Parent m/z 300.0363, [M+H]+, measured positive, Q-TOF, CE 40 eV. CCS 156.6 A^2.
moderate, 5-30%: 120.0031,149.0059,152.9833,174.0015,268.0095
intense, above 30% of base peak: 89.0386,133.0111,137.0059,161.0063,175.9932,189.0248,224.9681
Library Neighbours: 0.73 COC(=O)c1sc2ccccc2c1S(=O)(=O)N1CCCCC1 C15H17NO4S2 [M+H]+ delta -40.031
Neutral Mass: 299.0286
Formula: C12H13NO4S2
Fragments: 224.9681 C9H5O3S2+; 175.9932 C9H4O2S+; 161.0063 C9H5OS+; 152.9833 C7H5S2+; 133.0111 C8H5S+
Rdbe: 7
Groups: ester; methoxy; sulfonamide; benzene ring; thiophene
Smiles: COC(=O)c1sc2ccccc2c1S(=O)(=O)N(C)C
Name: methyl 3-(dimethylsulfamoyl)-1-benzothiophene-2-carboxylate
